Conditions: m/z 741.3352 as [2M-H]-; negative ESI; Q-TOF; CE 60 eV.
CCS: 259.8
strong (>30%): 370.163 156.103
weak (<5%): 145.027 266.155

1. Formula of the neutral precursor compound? C19H24F3NO3
2. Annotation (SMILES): CC(CC(=O)N1CCCC(CCC(=O)O)C1)c1ccccc1C(F)(F)F
